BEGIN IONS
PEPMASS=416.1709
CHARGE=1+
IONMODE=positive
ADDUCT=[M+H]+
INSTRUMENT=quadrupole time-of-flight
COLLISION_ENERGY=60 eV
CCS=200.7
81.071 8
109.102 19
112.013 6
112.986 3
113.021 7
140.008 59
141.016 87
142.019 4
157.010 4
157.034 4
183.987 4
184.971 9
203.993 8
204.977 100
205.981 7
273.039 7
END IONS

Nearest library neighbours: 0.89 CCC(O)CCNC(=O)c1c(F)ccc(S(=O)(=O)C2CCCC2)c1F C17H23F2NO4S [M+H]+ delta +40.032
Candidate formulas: C14H27ClFN5O6 (+0.6 ppm), C14H26F5NO7 (+1.6 ppm), C20H27F2NO4S (+1.8 ppm), C17H26ClN5O5 (+3.3 ppm), C26H25NO2S (+7.3 ppm); 124 CHNOPSFCl formulas within 10 ppm
What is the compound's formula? C20H27F2NO4S
Canonical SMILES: CC1(C)CC(NC(=O)c2c(F)ccc(S(=O)(=O)C3CCCC3)c2F)C(C)(C)O1
